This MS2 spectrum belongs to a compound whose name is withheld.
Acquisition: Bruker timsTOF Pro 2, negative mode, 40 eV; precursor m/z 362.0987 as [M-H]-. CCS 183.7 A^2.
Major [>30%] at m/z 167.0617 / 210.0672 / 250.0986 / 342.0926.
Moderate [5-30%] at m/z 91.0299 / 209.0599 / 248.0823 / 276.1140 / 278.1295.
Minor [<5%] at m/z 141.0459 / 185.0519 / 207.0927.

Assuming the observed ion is [M-H]-, M is 362.0987 + 1.0073 = 363.1060 Da.
With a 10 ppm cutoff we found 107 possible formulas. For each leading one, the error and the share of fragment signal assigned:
C10H18FN9OS2 0.0 ppm, 95%
C17H18FN3O3S +1.9 ppm, 100%
C15H23FNO4PS -2.7 ppm, 97%
Chosen: C17H18FN3O3S. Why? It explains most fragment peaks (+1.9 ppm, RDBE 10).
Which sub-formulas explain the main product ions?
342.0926 C17H16N3O3S-, loss of hydrogen fluoride (FH)
278.1295 C17H16N3O-, loss of FHO2S
250.0986 C15H12N3O-, loss of C2H5FO2S
210.0672 C12H8N3O-, loss of C5H9FO2S
167.0617 C11H7N2-, loss of C6H10FNO3S
Cleaved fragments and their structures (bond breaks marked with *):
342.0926 *c1ccccc1Nc1ncccc1C(=O)NCC1CCS(=O)(=O)C1
210.0672 *NC(=O)c1cccnc1Nc1ccccc1*
167.0617 *c1ccccc1Nc1ncccc1*
Result: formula C17H18FN3O3S, SMILES O=C(NCC1CCS(=O)(=O)C1)c1cccnc1Nc1ccccc1F
